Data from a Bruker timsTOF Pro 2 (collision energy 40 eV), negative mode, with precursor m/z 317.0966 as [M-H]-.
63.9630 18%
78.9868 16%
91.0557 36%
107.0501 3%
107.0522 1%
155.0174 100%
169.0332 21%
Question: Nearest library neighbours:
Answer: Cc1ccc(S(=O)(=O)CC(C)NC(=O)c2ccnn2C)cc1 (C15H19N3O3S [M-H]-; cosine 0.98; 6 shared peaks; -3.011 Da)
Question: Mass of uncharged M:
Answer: 318.1038
Question: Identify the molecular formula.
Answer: C16H18N2O3S
Question: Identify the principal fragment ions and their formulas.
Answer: 169.0332 C8H9O2S-, 155.0174 C7H7O2S-, 91.0557 C7H7-
Question: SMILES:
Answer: Cc1ccc(S(=O)(=O)CC(C)NC(=O)c2ccncc2)cc1
Question: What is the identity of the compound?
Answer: N-[1-(4-methylbenzenesulfonyl)propan-2-yl]pyridine-4-carboxamide
